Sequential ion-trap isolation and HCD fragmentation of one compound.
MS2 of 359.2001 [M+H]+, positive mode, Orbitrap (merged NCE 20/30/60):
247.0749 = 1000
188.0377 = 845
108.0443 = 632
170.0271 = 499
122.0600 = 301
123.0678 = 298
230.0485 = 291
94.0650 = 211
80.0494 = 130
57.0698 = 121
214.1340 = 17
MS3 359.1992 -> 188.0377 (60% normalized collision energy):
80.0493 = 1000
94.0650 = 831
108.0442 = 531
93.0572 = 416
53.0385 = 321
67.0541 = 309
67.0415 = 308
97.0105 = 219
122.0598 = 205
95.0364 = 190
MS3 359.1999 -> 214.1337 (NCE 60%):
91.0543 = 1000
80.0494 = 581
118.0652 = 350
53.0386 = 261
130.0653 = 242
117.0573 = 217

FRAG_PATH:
C17H31N2O4S+ -(C10H21NO)-> C7H10NO3S+
Q: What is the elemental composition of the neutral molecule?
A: C17H30N2O4S
Q: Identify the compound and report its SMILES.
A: CC(=O)N1CC2(C1)C(C(=O)NC(C)(C)CC(C)(C)C)CCS2(=O)=O
